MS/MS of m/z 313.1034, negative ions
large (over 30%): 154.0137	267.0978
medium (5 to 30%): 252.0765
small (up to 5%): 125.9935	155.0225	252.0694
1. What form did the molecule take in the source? [M+HCOO]-
2. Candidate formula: C13H17FN2OS
3. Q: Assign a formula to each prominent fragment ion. 267.0978 C13H16FN2OS-, 252.0765 C12H13FN2OS-, 154.0137 C7H5FNS-
4. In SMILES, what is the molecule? N(CC(=O)NCC1CC1)c1ccc(SC)c(F)c1
5. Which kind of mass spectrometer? Bruker timsTOF Pro 2
6. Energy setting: stepped 20/40/60 eV
7. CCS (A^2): 170.7
